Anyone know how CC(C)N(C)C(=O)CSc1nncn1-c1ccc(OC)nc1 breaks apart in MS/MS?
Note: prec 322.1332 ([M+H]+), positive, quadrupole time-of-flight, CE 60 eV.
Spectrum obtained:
72.0814; 0.03 (C4H10N+)
76.0216; 0.04 (C2H6NS+)
93.0213; 0.02
104.0165; 0.02 (C3H6NOS+)
108.0450; 0.05 (C6H6NO+)
112.0222; 0.04 (C5H6NS+)
122.0606; 0.02
122.0718; 0.02
124.0095; 0.13
135.0018; 0.12
135.0443; 0.03
148.0510; 0.03
150.0670; 0.06
152.0046; 0.78
167.0280; 1.00
177.0779; 0.06 (C8H9N4O+)
205.0178; 0.02 (C8H5N4OS+)
221.0498; 0.02 (C9H9N4OS+)
